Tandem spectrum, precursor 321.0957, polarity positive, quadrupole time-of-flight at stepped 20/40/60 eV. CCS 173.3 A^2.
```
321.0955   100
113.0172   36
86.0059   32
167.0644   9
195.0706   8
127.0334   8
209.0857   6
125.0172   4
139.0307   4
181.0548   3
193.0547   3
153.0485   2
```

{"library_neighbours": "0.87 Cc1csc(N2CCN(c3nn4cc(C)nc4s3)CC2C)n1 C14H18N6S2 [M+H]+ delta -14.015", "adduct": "[M+H]+", "neutral_mass": "320.0878", "formula": "C13H16N6S2", "precursor_ion": "C13H17N6S2+", "fragments": "195.0706 C8H11N4S+; 167.0644 C8H11N2S+; 127.0334 C5H7N2S+; 113.0172 C4H5N2S+; 86.0059 C3H4NS+", "smiles": "Cc1cn2nc(N3CCN(c4nccs4)C(C)C3)sc2n1"}
